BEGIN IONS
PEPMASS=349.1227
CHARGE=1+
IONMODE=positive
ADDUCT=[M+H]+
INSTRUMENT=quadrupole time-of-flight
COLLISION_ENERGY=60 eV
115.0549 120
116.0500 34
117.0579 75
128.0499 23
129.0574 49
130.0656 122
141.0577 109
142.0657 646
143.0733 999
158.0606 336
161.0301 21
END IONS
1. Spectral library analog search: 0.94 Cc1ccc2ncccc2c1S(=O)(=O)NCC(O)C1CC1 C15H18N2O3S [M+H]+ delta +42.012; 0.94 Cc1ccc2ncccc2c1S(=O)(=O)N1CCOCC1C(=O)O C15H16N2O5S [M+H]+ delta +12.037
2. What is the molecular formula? C17H20N2O4S
3. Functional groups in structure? carboxylic acid, sulfonamide, benzene ring, pyridine, pyrrolidine
4. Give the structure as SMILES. CCC1C(C(=O)O)CCN1S(=O)(=O)c1c(C)ccc2ncccc12
5. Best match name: 2-ethyl-1-[(6-methylquinolin-5-yl)sulfonyl]pyrrolidine-3-carboxylic acid
